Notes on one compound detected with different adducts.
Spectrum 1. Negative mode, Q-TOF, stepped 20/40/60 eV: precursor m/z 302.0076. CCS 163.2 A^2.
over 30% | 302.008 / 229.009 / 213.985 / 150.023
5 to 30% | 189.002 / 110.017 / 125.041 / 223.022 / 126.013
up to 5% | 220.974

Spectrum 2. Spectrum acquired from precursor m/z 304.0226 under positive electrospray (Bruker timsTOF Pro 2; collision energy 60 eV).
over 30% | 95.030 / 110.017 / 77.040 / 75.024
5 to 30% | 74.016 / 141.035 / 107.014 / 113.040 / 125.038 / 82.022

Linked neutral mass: 303.0149 from 302.0076 as [M-H]-; 303.0153 from 304.0226 as [M+H]+
FORMULA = C10H10FN3O3S2
FRAGMENTS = from the [M-H]- precursor, 189.002 C7H6FO3S-; 125.041 C7H6FO-
SMILES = COc1ccc(S(=O)(=O)Nc2nnc(C)s2)cc1F
